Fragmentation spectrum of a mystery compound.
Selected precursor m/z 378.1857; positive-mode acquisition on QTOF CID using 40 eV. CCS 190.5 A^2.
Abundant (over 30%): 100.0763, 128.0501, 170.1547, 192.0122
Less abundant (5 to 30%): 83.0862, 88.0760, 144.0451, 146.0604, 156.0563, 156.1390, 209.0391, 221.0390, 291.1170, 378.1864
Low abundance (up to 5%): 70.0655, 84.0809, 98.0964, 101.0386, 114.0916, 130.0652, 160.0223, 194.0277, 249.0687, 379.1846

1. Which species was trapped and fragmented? [M+H]+
2. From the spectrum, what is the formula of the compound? C19H27N3O3S
3. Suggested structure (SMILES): CC(C)CC(CNS(=O)(=O)c1cccc2cnccc12)N1CCOCC1
4. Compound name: N-[4-methyl-2-(morpholin-4-yl)pentyl]isoquinoline-5-sulfonamide
